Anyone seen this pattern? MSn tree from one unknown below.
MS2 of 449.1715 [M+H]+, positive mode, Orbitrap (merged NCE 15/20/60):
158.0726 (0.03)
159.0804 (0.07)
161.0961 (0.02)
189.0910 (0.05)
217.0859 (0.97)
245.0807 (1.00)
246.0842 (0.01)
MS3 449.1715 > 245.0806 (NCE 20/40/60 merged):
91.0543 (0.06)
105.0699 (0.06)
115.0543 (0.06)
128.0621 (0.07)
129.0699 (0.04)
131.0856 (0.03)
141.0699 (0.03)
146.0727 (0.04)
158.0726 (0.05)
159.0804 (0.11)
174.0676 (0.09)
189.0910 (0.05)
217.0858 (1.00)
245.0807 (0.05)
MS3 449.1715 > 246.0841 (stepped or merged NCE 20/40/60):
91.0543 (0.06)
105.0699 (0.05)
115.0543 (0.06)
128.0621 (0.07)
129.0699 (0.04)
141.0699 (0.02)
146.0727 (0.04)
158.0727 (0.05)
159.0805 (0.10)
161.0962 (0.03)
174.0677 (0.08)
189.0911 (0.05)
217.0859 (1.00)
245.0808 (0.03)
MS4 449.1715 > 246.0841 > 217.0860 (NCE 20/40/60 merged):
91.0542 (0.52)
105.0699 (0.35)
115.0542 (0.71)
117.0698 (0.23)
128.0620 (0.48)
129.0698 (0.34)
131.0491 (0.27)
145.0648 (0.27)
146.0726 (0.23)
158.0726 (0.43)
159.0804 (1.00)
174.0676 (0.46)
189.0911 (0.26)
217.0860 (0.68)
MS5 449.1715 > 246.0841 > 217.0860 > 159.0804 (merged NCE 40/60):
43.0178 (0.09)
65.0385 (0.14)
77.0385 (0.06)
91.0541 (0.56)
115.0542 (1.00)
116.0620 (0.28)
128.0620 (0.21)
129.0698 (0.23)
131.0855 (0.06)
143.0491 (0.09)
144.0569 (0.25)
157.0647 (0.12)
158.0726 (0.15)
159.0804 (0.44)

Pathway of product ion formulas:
C25H25N2O6+ -(C11H12N2O2)-> C14H13O4+
Question: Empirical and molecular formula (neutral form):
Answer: C25H24N2O6
Question: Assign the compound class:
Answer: Carboxylic acids and derivatives
Question: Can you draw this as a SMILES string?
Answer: c1cccc2c(CC(NC(=O)Cc3c(C)c4c(OC)cc(C)cc4oc3=O)C(=O)O)c[nH]c12
Question: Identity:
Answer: EiM07-29535
